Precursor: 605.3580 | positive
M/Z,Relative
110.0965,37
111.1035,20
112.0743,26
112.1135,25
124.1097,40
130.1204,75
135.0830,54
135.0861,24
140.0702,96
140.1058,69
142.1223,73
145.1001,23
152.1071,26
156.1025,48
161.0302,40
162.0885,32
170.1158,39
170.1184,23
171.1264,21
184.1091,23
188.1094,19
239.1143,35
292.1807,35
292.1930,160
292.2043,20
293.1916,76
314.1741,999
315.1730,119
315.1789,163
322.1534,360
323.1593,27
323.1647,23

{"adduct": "[2M+Na]+", "formula": "C17H25NO3", "fragments": "156.1025 C8H14NO2+, 142.1223 C8H16NO+, 140.1058 C6H15NNaO+, 140.0702 C7H10NO2+, 135.0830 C9H11O+", "smiles": "O(CC(=O)N1CC(C)CC(CO)C1)c1ccc(C)c(C)c1", "instrument": "Bruker timsTOF Pro 2", "collision_energy": "60 eV", "ccs": "250.5"}
